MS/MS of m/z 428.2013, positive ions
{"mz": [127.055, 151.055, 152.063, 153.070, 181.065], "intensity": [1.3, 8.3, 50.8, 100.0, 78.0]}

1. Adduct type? [M+H]+
2. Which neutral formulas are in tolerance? C21H23F2N7O (+1.9 ppm), C23H29N3O3S (+2.5 ppm), C18H27F2N7OS (-6.0 ppm), C20H39Cl2NS2 (+9.2 ppm); 120 CHNOPSFCl formulas within 10 ppm
3. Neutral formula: C23H29N3O3S
4. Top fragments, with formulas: 181.065 C13H9O+, 153.070 C12H9+, 152.063 C12H8+, 151.055 C12H7+
5. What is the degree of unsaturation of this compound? 11
6. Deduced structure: O=C(c1ccc(-c2ccccc2)cc1)N1CCN(S(=O)(=O)N2CCCCCC2)CC1
7. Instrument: Bruker timsTOF Pro 2
8. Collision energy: 60 eV
9. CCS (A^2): 210.4
